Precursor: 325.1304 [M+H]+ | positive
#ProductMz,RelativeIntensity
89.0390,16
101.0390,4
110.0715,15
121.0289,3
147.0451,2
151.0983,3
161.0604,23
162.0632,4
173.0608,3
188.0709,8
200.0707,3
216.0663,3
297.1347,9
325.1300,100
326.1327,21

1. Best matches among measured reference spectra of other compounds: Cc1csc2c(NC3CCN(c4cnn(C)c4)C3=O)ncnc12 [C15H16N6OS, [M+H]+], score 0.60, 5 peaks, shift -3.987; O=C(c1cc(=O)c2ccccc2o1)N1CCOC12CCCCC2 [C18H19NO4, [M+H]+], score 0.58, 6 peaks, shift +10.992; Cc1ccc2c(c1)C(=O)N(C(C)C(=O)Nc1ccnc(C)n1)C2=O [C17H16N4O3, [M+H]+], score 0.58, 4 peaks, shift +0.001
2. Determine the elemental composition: C17H16N4O3
3. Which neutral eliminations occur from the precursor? CO (carbon monoxide) to 297.1347
4. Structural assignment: CCc1nnc2n1CCN(C(=O)c1cc(=O)c3ccccc3o1)C2
5. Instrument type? Bruker timsTOF Pro 2
6. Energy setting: stepped 20/40/60 eV
7. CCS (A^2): 182.8
